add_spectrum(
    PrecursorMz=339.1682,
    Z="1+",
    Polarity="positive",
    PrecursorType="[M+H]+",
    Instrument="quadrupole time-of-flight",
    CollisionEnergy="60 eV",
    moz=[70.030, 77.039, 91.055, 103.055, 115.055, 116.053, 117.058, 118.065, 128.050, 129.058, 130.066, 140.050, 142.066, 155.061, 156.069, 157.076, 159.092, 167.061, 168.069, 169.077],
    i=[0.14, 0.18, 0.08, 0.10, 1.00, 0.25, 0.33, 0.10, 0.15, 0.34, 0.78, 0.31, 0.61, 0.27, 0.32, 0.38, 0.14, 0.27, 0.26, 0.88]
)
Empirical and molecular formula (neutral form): C16H18N8O. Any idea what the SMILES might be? CC(NC(=O)N1Cc2cnn(-c3ccccc3)c2C1)c1nnnn1C.
